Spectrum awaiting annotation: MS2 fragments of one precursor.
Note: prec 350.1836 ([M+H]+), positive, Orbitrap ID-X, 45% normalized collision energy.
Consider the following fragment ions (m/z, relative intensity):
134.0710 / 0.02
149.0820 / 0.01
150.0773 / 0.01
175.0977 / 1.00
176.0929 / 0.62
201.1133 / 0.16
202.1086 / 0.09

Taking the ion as [M+H]+, the neutral mass is 350.1836 - 1.0073 = 349.1763 Da.
5 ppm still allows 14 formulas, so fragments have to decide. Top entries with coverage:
C17H19N9 -0.1 ppm, 100%
C9H20F5N9 +0.4 ppm, 13%
C14H20FN9O -3.3 ppm, 100%
C16H23N5O4 +3.8 ppm, 100%
C16H23F4N3O -4.0 ppm, 14%
Fragment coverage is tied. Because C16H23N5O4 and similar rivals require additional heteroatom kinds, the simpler C17H19N9 is chosen (-0.1 ppm; RDBE 13).
The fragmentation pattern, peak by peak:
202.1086 C10H12N5+, loss of C7H8N4
201.1133 C11H13N4+, loss of C6H7N5
176.0929 C8H10N5+, loss of C9H10N4
175.0977 C9H11N4+, loss of C8H9N5
This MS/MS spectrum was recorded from Cc1cc2c(N3CCN(c4ncnc5c4ncn5C)CC3)nccn2n1, which has the formula C17H19N9.
Alternative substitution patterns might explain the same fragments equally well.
